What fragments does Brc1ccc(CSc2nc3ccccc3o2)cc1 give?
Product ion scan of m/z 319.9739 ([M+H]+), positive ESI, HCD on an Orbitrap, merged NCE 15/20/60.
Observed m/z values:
	89.0383;5
	90.0461;18
	168.9648;100
	319.9744;4
